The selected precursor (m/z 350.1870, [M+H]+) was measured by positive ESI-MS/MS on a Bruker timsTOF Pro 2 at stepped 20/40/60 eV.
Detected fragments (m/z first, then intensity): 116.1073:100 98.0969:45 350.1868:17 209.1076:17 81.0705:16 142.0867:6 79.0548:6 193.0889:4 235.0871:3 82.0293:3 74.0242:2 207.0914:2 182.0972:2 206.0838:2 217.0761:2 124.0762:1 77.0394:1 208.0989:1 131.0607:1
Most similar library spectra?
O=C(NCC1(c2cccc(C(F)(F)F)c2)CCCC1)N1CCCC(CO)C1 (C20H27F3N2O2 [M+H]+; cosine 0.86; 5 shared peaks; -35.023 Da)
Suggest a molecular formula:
C21H23N3O2
Give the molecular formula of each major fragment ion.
209.1076 C14H13N2+; 142.0867 C7H12NO2+; 116.1073 C6H14NO+; 98.0969 C6H12N+; 81.0705 C6H9+
Name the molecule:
rac-(2R,5S)-5-hydroxy-2-methyl-N-(2-phenyl-1H-indol-3-yl)piperidine-1-carboxamide
Resolved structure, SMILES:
CC1CCC(O)CN1C(=O)Nc1c(-c2ccccc2)[nH]c2ccccc12
